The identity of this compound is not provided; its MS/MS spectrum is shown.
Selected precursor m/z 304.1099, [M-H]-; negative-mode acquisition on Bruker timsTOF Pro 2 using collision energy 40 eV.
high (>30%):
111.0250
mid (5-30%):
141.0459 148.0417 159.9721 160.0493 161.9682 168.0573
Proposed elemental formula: C15H16FN3O3. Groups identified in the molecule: amide, benzene ring, pyrazole, aryl fluoride. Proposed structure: O=C(COc1ccccc1F)NC1CCOC1c1ccn[nH]1.
